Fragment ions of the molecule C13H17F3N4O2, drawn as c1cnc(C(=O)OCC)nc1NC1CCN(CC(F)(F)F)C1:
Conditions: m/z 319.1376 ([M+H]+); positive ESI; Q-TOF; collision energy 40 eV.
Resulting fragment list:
96.0562 8
110.0218 16 C3H3F3N+
136.0881 3
150.0530 6 C6H7F3N+
152.0690 100 C6H9F3N+
247.1169 8 C10H14F3N4+
Ion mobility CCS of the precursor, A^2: 172.5
